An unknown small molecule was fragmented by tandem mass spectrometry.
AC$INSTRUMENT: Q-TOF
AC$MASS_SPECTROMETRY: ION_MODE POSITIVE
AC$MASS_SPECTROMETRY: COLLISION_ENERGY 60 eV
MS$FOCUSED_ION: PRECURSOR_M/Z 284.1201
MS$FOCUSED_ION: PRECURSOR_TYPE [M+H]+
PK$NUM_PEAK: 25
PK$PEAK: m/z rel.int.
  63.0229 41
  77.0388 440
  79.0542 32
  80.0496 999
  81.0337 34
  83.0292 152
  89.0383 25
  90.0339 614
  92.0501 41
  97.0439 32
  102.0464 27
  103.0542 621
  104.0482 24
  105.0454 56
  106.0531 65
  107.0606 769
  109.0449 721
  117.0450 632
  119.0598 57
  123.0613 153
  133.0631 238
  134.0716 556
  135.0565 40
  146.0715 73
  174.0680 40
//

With [M+H]+ as the ion type, we get M = 284.1201 - 1.0073 = 283.1128.
Accurate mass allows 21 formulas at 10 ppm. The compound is C16H14FN3O (+2.6 ppm, 11 rings plus double bonds).
Given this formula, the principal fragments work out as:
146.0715 C8H8N3+, loss of C8H7FO
134.0716 C7H8N3+, loss of C9H7FO
123.0613 C8H8F+, loss of C8H7N3O
117.0450 C7H5N2+, loss of C9H10FNO
109.0449 C7H6F+, loss of C9H9N3O; fluorobenzyl
103.0542 C8H7+, loss of C8H8FN3O
77.0388 C6H5+, loss of C10H10FN3O; phenyl
Bond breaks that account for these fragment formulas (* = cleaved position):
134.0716 *Nc1cccc2cn[nH]c12
123.0613 *CCc1ccccc1F
117.0450 *c1cccc2cn[nH]c12
109.0449 *Cc1ccccc1F
This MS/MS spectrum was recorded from O=C(CCc1ccccc1F)Nc1cccc2cn[nH]c12, which has the formula C16H14FN3O.
